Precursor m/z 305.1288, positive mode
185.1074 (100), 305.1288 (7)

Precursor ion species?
[M+H]+
Neutral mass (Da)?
304.1212
Which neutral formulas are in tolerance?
C8H21FN4O5S (-0.5 ppm), C19H16N2O2 (+1.1 ppm), C11H17F5N2O2 (+1.7 ppm); 22 CHNOPSFCl formulas within 5 ppm
Give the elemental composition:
C19H16N2O2
Exercise: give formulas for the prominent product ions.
185.1074 C12H13N2+
Can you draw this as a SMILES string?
O=C(Nc1ccc(Cc2ccncc2)cc1)c1ccccc1O
Which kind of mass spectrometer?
Orbitrap ID-X
CE:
NCE 30%
